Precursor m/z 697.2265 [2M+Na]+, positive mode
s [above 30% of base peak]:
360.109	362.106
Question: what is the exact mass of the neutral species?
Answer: 337.1193
Question: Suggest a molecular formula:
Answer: C16H20ClN3O3
Question: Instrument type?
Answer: Bruker timsTOF Pro 2
Question: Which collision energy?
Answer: stepped 20/40/60 eV
Question: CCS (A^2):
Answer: 248.8
